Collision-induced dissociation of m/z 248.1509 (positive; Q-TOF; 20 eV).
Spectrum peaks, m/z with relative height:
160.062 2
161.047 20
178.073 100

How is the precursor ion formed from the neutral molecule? [M+H]+
Molecular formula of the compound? C12H17N5O
Compound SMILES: CCC(C)(C)NC(=O)c1nc2nccc(C)n2n1
